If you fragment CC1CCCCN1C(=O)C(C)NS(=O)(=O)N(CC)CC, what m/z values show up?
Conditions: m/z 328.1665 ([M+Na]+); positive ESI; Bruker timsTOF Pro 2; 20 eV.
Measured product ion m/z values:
mz_array: [175.121, 227.083, 255.079, 328.167]
intensity_array: [6, 87, 100, 61]
ion: ["C9H16N2Na+", "C8H16N2NaO2S+", "C9H16N2NaO3S+", "C13H27N3NaO3S+"]
